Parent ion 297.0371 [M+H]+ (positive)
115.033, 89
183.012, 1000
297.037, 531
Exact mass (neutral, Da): 296.0289
Determine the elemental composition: C12H12N2O3S2
Which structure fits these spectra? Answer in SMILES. N(C(=O)c1ccccc1S(C)(=O)=O)=c1sccn1C
Which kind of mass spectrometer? Bruker timsTOF Pro 2
Which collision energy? 20 eV
Collision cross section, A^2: 157.3
